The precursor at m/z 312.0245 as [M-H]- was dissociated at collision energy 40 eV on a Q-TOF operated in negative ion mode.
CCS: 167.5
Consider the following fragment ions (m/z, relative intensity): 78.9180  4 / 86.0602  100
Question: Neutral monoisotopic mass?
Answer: 313.0314
Question: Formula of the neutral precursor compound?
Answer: C13H16BrNO3
Question: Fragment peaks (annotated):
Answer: 86.0602 C4H8NO-, 78.9180 Br-
Question: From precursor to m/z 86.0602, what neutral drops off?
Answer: C9H7BrO2
Question: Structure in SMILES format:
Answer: CC(C)C(=O)NC(CC(=O)O)c1cccc(Br)c1
